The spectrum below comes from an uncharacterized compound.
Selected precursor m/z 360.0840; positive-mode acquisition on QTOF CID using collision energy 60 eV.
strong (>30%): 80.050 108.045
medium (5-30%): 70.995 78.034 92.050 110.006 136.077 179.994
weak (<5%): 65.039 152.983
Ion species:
[M+H]+
Neutral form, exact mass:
359.0762
Which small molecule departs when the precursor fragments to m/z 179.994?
C9H12N2O2
Formula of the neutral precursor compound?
C17H17N3O2S2
Sum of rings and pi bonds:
11
Tentative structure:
CCOc1ncccc1CNC(=O)Cc1csc(-c2ccsc2)n1
